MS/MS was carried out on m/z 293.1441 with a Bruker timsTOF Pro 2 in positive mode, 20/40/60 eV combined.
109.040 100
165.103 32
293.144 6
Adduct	[M+H]+
Formula	C14H20N4OS
Smiles	Cc1csc(CNC(=O)c2cnn(C(C)(C)C)c2C)n1
